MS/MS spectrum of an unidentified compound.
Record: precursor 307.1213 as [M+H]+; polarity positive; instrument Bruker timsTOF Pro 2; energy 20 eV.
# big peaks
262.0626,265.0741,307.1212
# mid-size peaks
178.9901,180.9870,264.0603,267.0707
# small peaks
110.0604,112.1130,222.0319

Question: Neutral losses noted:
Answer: C2H7N (dimethylamine or ethylamine) to 262.0626
Question: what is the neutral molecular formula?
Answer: C16H19ClN2O2
Question: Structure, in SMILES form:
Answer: CC1CN(C(=O)c2cc3cc(Cl)ccc3o2)CC1N(C)C
Question: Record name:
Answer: 1-(5-chloro-1-benzofuran-2-carbonyl)-N,N,4-trimethylpyrrolidin-3-amine
